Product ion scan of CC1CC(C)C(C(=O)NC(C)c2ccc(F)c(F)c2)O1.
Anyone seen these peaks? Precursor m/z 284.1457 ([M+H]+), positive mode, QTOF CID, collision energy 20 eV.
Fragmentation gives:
pico m/z 141.0514, int. 100 C8H7F2+
pico m/z 99.0809, int. 98 C6H11O+
pico m/z 144.1023, int. 21 C7H14NO2+
pico m/z 284.1454, int. 3 C15H20F2NO2+
